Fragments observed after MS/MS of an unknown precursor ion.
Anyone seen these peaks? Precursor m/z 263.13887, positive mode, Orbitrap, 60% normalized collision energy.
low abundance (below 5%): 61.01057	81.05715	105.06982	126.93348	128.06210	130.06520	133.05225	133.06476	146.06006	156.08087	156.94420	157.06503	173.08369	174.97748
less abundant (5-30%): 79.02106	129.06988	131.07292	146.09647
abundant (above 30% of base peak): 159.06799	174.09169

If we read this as [M+H]+, the neutral should be 263.13887 - 1.0073 = 262.1316 Da.
7 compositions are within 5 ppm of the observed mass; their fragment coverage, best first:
C14H18N2O3 -0.6 ppm, 92%
C8H19N6O2P +3.4 ppm, 91%
C9H19ClN6O +2.7 ppm, 30%
Going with C14H18N2O3 here - most fragments fit it, -0.6 ppm off, RDBE 7.
My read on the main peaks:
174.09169 C11H12NO+, loss of C3H7NO2
173.08369 C11H11NO+, loss of C3H8NO2
159.06799 C10H9NO+, loss of C4H10NO2
156.08087 C11H10N+, loss of C3H9NO3
146.09647 C10H12N+, loss of C4H7NO3
133.05225 C8H7NO+, loss of C6H12NO2
131.07292 C9H9N+, loss of C5H10NO3
130.06520 C9H8N+, loss of C5H11NO3; indolylmethyl (quinolinium)
129.06988 C10H9+, loss of C4H10N2O3
Fragment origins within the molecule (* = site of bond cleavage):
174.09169 *CCc1c(C)[nH]c2ccc(O)cc12
173.08369 *CCc1c(C)[nH]c2ccc(O)cc12
159.06799 *Cc1c(C)[nH]c2ccc(O)cc12
156.08087 *CCc1c(C)[nH]c2ccc(*)cc12
So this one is SPR inhibitor 3, C14H18N2O3, with SMILES c1cc(O)cc2c(CCNC(=O)COC)c(C)[nH]c12.
